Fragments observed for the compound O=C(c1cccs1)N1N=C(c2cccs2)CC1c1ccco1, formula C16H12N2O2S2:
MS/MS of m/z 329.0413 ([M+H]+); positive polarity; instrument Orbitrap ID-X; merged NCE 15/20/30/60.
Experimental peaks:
110.9897	100	C5H3OS+
261.0150	55	C12H9N2OS2+
329.0415	11	C16H13N2O2S2+
65.0386	7	C5H5+
122.0237	3	C6H4NO2+
173.0301	3	C10H7NS+
245.0378	3	C12H9N2O2S+
110.0062	2	C5H4NS+
